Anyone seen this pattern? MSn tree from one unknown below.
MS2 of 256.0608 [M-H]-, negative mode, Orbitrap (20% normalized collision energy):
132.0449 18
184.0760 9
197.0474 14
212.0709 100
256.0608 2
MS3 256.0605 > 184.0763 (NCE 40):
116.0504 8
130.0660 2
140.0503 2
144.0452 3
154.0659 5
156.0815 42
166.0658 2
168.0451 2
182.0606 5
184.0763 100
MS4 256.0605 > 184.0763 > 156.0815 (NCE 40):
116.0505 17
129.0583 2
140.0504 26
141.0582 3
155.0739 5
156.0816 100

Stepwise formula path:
C14H10NO4- -(C2O3)-> C12H10NO- -(CO)-> C11H10N-
Molecular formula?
C14H11NO4
Proposed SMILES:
O=C(O)c1occc1CN1C(=O)Cc2ccccc21
Molecule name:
3-[(2-oxo-2,3-dihydro-1H-indol-1-yl)methyl]furan-2-carboxylic acid
